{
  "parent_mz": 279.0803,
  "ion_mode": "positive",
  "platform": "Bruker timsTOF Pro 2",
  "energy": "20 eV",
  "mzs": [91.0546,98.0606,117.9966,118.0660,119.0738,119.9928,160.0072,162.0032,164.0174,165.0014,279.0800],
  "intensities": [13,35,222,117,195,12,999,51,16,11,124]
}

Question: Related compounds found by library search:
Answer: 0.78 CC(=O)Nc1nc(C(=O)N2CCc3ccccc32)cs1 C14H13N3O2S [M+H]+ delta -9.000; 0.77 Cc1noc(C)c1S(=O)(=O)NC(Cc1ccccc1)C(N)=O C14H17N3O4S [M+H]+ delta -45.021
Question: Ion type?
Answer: [M+H-NH3]+
Question: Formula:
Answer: C13H17N3O3S
Question: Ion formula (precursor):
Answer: C13H15N2O3S+
Question: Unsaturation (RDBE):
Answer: 7
Question: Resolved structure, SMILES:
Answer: Cc1noc(C)c1S(=O)(=O)NCC(N)c1ccccc1
